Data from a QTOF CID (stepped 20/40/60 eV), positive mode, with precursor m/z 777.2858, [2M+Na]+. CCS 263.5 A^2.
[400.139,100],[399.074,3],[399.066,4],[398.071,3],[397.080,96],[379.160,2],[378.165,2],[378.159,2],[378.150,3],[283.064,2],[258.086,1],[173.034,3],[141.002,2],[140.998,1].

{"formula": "C20H19N5O3", "fragments": "400.139 C20H19N5NaO3+, 173.034 C9H5N2O2+", "rdbe": "14", "smiles": "NC(=O)c1ccc(N2CCCC2)c(NC(=O)c2cnc3ccccn3c2=O)c1", "name": "N-[5-carbamoyl-2-(pyrrolidin-1-yl)phenyl]-4-oxo-4H-pyrido[1,2-a]pyrimidine-3-carboxamide"}
